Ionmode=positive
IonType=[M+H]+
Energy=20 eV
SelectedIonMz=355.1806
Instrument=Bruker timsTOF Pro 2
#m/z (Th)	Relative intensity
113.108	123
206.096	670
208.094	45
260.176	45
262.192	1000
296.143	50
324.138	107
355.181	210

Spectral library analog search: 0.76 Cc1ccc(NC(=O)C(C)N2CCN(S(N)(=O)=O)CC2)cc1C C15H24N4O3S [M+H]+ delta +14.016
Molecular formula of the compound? C16H26N4O3S
Which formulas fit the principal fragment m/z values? 324.138 C15H22N3O3S+, 296.143 C14H22N3O2S+, 262.192 C15H24N3O+, 260.176 C15H22N3O+, 113.108 C6H13N2+
Deduced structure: CCc1ccc(NC(=O)C(C)N2CCN(S(=O)(=O)NC)CC2)cc1
